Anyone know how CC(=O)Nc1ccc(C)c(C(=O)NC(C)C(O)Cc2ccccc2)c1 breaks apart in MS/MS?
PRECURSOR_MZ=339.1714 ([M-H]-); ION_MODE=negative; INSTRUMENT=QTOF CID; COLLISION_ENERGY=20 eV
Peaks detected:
'91.0552': 2 (C7H7-), '205.0984': 6 (C11H13N2O2-), '247.1091': 100 (C13H15N2O3-), '279.1504': 3 (C18H19N2O-), '321.1617': 29 (C20H21N2O2-), '339.1731': 12 (C20H23N2O3-)
